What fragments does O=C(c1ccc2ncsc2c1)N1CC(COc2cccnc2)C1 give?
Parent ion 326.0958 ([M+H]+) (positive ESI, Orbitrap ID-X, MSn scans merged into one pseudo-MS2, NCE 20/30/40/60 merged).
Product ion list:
[63.0228,19.0] [90.0337,24.4] [96.0442,42.1] [106.9949,18.6] [134.0058,54.4] [162.0007,75.9] [162.0118,18.4] [326.0956,100.0]
